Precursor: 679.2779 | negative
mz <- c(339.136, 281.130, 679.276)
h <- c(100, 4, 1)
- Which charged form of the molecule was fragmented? [2M-H]-
- Which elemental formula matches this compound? C19H20N2O4
- Which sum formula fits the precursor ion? C38H39N4O8-
- Proposed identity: 2-[4-(5-methyl-2,3,4,5-tetrahydro-1H-1,5-benzodiazepine-1-carbonyl)phenoxy]acetic acid
- Structure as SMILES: CN1CCCN(C(=O)c2ccc(OCC(=O)O)cc2)c2ccccc21
- Instrument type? Bruker timsTOF Pro 2
- Which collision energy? 20 eV
- CCS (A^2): 244.4
